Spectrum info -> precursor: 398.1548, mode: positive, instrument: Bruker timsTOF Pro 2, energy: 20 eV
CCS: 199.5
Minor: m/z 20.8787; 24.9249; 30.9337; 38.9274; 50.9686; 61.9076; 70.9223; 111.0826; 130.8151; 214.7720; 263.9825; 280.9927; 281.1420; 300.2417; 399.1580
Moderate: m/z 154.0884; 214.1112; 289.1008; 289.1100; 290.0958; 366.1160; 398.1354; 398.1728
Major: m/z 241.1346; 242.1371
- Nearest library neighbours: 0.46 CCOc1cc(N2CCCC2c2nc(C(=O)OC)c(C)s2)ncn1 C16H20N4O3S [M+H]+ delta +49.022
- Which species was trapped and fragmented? [M+H]+
- What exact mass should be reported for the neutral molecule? 397.1472
- Candidate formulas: C18H24FN3O4S (+0.9 ppm), C16H26F3N3OS2 (+1.5 ppm), C15H20FN7O5 (-8.7 ppm); 121 CHNOPSFCl formulas within 10 ppm
- MolecularFormula: C18H24FN3O4S
- Major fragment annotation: 290.0958 C14H16N3O2S+
- Identify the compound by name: 1-{2-[4-(2-fluorobenzenesulfonyl)piperazin-1-yl]-2-oxoethyl}azepan-2-one
- What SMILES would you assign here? O=C(CN1CCCCCC1=O)N1CCN(S(=O)(=O)c2ccccc2F)CC1
